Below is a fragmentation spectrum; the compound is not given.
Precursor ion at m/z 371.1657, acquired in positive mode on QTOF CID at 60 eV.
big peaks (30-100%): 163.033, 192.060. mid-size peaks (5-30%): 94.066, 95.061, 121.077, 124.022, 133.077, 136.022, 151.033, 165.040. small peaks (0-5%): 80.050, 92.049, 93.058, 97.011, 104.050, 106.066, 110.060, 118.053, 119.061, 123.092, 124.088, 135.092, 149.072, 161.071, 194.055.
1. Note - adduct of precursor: [M+H]+
2. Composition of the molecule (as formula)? C18H22N6OS
3. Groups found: lactam; thiophene; pyrazole; pyrimidine
4. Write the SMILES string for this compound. Cc1nc(NCC2CC(=O)N(C)C2c2cnn(C)c2)c2c(C)csc2n1
